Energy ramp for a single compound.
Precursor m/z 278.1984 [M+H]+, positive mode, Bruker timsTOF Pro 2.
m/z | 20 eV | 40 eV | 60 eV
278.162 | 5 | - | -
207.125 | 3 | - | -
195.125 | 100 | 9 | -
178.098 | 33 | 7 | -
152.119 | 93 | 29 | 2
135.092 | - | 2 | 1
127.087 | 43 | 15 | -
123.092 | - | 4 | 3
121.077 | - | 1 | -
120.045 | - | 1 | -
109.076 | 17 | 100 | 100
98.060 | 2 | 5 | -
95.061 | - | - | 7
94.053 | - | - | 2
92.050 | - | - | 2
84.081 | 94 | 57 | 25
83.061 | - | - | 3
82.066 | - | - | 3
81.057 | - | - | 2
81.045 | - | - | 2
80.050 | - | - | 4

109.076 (C6H9N2+) becomes the base peak at high energy, while 195.125 (C9H15N4O+) holds that role at low energy.
Exercise: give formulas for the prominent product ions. 195.125 C9H15N4O+, 178.098 C9H12N3O+, 152.119 C8H14N3+, 127.087 C6H11N2O+, 109.076 C6H9N2+, 84.081 C5H10N+. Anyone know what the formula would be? C14H23N5O. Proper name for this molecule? N-[2-(1-aminocyclopropyl)ethyl]-1-methyl-1H,4H,5H,6H,7H,8H-pyrazolo[4,3-c]azepine-5-carboxamide. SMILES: Cn1ncc2c1CCCN(C(=O)NCCC1(N)CC1)C2.
